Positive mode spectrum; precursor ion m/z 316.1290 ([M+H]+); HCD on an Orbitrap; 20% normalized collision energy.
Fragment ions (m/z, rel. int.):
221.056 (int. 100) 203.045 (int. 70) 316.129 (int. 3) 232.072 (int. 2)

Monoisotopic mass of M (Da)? 315.1219. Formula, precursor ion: C16H18N3O4+. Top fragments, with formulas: 203.045 C10H7N2O3+. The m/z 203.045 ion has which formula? C10H7N2O3+. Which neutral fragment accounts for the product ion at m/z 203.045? C6H11NO. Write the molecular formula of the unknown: C16H17N3O4. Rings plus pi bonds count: 10. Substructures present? amide, alcohol, piperidine, furan, pyrimidine. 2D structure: Cc1nc(-c2ccco2)[nH]c(=O)c1C(=O)N1CCC2CC2(O)C1.
